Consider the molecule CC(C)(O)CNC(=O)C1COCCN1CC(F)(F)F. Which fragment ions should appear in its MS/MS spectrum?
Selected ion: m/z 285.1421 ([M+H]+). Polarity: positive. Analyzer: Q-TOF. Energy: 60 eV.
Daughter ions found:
78.035 4.9
83.012 11.6
92.032 66.6
110.022 66.5
112.038 100.0
124.037 11.9
130.048 4.8
138.053 70.6
140.069 78.1
150.052 20.5
168.064 59.8
